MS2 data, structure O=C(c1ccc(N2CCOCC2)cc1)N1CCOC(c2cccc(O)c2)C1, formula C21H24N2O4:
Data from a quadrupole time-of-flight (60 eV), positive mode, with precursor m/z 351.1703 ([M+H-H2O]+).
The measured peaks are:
82.030	20	C4H4NO+
106.066	21	C7H8N+
110.024	100	C5H4NO2+
118.066	9	C8H8N+
130.066	2	C9H8N+
131.073	3	C9H9N+
132.081	8	C9H10N+
144.081	2	C10H10N+
145.089	2	C10H11N+
146.097	6	C10H12N+
147.104	8	C10H13N+
148.112	13	C10H14N+
160.113	18
Ion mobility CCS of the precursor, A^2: 179.0
